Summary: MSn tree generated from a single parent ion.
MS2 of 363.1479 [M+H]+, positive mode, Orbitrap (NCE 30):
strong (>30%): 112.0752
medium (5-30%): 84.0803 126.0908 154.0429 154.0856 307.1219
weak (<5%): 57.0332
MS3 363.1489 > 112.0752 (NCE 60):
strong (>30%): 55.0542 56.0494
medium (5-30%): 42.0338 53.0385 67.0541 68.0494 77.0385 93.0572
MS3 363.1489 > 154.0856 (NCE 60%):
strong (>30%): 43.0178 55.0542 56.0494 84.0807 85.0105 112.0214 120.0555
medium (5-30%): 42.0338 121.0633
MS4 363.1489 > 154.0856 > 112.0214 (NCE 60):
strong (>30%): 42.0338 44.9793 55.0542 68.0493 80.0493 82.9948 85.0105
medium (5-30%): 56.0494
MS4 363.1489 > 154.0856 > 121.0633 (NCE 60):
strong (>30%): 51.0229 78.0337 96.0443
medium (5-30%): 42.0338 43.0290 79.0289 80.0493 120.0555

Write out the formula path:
C17H23N4O3S+ -(C11H13N3O2S)-> C6H10NO+
C17H23N4O3S+ -(C9H11N3OS)-> C8H12NO2+
Q: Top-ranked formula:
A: C17H22N4O3S
Q: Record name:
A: 1-ACETYL-N-[5-(5-ETHYL-1,3,4-OXADIAZOL-2-YL)-2-METHYLTHIOPHEN-3-YL]PIPERIDINE-4-CARBOXAMIDE
Q: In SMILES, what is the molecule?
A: CCc1nnc(-c2cc(NC(=O)C3CCN(C(C)=O)CC3)c(C)s2)o1
